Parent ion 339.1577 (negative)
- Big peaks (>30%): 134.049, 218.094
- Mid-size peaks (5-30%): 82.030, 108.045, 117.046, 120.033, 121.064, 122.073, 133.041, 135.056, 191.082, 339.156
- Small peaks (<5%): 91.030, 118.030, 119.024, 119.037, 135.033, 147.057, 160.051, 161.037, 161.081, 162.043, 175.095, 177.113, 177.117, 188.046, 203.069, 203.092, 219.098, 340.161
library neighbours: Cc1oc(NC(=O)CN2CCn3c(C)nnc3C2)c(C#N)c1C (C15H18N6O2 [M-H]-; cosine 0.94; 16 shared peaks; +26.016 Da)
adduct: [M-H]-
neutral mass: 340.1648
candidate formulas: C17H20N6O2 (+0.6 ppm), C15H19F3N6 (+7.8 ppm), C14H24N6O2S (-9.3 ppm); 45 CHNOPSFCl formulas within 10 ppm
formula: C17H20N6O2
smiles: O=C(CN1CCn2c(nnc2C2CC2)C1)Nc1oc(C)c(C)c1C#N
name: N-(3-cyano-4,5-dimethylfuran-2-yl)-2-{3-cyclopropyl-5H,6H,7H,8H-[1,2,4]triazolo[4,3-a]pyrazin-7-yl}acetamide
instrument: Bruker timsTOF Pro 2
collision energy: 40 eV
ccs: 192.2
